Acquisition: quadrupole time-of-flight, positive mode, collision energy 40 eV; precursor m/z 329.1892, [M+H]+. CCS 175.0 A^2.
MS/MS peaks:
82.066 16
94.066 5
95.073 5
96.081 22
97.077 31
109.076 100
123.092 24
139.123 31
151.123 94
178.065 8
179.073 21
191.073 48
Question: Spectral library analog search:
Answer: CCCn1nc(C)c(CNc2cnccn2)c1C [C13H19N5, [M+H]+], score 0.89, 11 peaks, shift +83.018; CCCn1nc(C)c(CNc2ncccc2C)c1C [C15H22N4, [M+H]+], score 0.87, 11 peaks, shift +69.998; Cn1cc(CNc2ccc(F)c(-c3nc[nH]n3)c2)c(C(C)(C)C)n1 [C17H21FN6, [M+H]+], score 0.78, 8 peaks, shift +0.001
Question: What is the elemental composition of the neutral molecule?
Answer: C17H21FN6
Question: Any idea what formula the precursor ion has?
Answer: C17H22FN6+
Question: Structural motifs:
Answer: aniline nitrogen; benzene ring; pyrazole; aryl fluoride
Question: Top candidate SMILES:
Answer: CCCn1nc(C)c(CNc2ccc(F)c(-c3nc[nH]n3)c2)c1C
